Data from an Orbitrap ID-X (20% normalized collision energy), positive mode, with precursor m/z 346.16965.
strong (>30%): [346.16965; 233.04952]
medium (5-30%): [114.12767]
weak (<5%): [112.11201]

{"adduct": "[M+H]+", "formula": "C17H23N5OS", "smiles": "CC1CCCC(C)N1C(=O)CSc1nnc(-c2ccccc2)n1N", "name": "2-[(4-amino-5-phenyl-4H-1,2,4-triazol-3-yl)sulfanyl]-1-(2,6-dimethylpiperidin-1-yl)ethanone"}
